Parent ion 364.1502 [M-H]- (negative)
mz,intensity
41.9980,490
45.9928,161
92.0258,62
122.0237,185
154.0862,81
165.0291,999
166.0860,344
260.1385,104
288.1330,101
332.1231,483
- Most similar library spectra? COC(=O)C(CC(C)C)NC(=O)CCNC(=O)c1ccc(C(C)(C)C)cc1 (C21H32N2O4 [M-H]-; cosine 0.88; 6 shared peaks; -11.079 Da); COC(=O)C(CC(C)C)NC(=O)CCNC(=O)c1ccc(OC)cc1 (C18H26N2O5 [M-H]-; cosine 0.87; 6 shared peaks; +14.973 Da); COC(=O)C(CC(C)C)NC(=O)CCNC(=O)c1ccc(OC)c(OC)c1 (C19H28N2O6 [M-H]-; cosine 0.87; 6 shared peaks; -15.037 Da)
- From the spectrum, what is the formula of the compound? C17H23N3O6
- Identify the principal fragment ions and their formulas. 332.1231 C16H18N3O5-, 166.0860 C9H12NO2-, 165.0291 C7H5N2O3-, 122.0237 C6H4NO2-, 41.9980 CNO-
- What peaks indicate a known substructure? 41.9980 = cyanate
- Tentative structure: COC(=O)C(CC(C)C)NC(=O)CCNC(=O)c1ccc([N+](=O)[O-])cc1
- Instrument: Orbitrap ID-X
- Energy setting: merged NCE 15/20/60
